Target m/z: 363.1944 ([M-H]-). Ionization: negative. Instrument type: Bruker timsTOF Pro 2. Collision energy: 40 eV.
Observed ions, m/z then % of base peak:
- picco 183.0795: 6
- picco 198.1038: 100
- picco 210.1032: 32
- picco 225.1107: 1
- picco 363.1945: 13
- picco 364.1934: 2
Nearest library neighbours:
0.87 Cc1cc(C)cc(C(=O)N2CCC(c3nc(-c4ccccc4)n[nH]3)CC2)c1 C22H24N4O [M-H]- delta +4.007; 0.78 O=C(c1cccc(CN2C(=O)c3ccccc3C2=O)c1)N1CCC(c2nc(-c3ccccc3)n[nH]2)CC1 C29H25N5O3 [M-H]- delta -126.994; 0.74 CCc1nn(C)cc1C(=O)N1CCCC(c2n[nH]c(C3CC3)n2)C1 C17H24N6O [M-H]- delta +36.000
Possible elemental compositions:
C22H27F3O (+0.8 ppm), C20H24N6O (+1.4 ppm), C12H25F5N6O (+1.9 ppm), C18H34Cl2N2O (-8.6 ppm); 45 CHNOPSFCl formulas within 10 ppm
Give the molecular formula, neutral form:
C20H24N6O
Enter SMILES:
CCc1cc(C(=O)N2CCC(c3cc(-c4ccncc4)[nH]n3)CC2)n(C)n1
